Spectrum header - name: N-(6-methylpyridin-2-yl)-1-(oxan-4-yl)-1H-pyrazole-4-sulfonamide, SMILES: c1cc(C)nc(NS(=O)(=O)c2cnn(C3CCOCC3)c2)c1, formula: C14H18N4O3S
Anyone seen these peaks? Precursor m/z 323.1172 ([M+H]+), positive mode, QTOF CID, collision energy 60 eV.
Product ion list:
strong (>30%): 108.0686 81.0572 80.0500
medium (5-30%): 130.9913 107.0613 92.0498 91.0419
weak (<5%): 119.0612 83.0498 83.0244
Ion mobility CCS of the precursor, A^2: 179.3
